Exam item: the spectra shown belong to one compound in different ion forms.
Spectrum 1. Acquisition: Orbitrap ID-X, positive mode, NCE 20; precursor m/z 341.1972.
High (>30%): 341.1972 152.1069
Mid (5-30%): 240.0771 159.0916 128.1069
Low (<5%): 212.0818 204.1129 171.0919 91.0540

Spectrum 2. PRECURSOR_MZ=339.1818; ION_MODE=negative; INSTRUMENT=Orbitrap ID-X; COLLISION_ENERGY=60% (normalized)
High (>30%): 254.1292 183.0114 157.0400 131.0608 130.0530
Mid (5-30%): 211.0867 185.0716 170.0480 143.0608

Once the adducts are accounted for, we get 340.1899 from 341.1972 as [M+H]+; 340.1891 from 339.1818 as [M-H]-.
Q: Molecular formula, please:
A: C19H24N4O2
Q: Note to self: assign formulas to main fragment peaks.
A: from the [M+H]+ precursor, 240.0771 C13H10N3O2+; 171.0919 C11H11N2+; 159.0916 C10H11N2+; 152.1069 C9H14NO+; 91.0540 C7H7+
Q: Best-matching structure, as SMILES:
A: CNC(=O)c1cc2cc(NC(=O)C3CCN(C4CC4)CC3)ccc2[nH]1
